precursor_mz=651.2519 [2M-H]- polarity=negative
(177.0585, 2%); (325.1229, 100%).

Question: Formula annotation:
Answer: C15H22N2O4S
Question: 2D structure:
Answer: CC1(CS(=O)(=O)NCc2cccc(C(N)=O)c2)CCOCC1
Question: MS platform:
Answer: Bruker timsTOF Pro 2
Question: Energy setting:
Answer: 40 eV
Question: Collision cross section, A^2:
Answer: 241.5
